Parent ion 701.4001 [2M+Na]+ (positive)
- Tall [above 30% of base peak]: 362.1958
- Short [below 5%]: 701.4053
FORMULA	C19H25N5O
FRAGMENTS	362.1958 C19H25N5NaO+
INSTRUMENT	Bruker timsTOF Pro 2
COLLISION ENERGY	20 eV
CCS	262.4
